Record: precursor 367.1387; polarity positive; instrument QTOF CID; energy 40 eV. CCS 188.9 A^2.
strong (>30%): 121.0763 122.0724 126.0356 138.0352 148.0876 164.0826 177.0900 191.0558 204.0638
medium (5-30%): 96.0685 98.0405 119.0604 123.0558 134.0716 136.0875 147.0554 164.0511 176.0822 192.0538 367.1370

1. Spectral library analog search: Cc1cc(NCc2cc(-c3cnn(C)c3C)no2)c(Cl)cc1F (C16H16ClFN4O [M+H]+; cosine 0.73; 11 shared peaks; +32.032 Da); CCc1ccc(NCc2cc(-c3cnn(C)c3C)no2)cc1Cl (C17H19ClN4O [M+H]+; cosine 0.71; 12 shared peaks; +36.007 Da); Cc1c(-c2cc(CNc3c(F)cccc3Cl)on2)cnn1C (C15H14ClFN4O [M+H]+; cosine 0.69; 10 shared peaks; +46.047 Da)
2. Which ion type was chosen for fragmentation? [M+H]+
3. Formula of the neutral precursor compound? C17H17F3N4O2
4. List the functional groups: aniline nitrogen, benzene ring, pyrazole, aryl fluoride
5. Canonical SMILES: Cc1c(-c2cc(CNc3ccc(F)cc3OCC(F)F)on2)cnn1C
